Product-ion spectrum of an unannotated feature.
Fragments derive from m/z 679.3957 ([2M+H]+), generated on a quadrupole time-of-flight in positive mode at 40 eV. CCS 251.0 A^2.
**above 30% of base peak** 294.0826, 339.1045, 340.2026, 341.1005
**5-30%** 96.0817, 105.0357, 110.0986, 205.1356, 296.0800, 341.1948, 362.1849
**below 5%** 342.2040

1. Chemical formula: C20H25N3O2
2. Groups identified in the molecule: amide, nitrile, benzene ring, piperidine, pyrrolidine
3. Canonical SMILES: CN(C(=O)c1ccccc1)C1CC2CCC(C1)N2C(=O)CCCC#N
